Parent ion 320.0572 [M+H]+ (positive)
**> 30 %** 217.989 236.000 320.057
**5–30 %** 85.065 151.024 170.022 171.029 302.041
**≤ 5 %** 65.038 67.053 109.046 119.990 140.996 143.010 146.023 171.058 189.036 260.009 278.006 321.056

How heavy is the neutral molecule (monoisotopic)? 319.0490
Deduce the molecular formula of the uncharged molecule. C13H12F3NO3S
Interpreted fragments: 302.041 C13H11F3NO2S+, 170.022 C8H3F3N+, 85.065 C5H9O+
Suggested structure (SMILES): N#Cc1ccc(S(=O)(=O)CC2CCCO2)cc1C(F)(F)F
Which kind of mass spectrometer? Bruker timsTOF Pro 2
Collision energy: 20/40/60 eV combined
